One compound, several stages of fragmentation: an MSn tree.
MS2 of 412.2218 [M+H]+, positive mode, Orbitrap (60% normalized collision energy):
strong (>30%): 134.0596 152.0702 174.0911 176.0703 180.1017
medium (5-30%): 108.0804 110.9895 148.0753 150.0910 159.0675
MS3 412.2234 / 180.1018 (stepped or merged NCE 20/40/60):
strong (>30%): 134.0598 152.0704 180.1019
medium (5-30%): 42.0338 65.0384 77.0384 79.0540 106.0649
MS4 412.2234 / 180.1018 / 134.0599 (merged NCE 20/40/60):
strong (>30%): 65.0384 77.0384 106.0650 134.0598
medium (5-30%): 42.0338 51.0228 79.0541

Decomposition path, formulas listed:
C23H30N3O4+, minus C13H16N2O2 gives C10H14NO2+, minus C2H6O gives C8H8NO+
{"formula": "C23H29N3O4", "smiles": "CCOC(=O)c1c(C)[nH]c(CCC(=O)NCCc2c[nH]c3ccc(OC)cc23)c1C", "name": "ETHYL 5-(2-{[2-(5-METHOXY-1H-INDOL-3-YL)ETHYL]CARBAMOYL}ETHYL)-2,4-DIMETHYL-1H-PYRROLE-3-CARBOXYLATE"}
